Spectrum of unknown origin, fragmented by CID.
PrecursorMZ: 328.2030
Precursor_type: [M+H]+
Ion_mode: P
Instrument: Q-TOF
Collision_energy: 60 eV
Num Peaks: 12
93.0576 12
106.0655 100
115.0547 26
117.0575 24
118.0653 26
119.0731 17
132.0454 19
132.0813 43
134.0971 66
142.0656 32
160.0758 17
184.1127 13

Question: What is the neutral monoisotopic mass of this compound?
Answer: 327.1947
Question: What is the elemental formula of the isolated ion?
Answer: C19H26N3O2+
Question: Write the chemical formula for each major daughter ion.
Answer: 134.0971 C9H12N+; 132.0813 C9H10N+; 106.0655 C7H8N+
Question: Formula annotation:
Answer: C19H25N3O2
Question: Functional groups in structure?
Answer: amide; benzene ring
Question: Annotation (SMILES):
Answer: CC1Cc2ccccc2N1C(=O)CCCc1nc(C(C)(C)C)no1
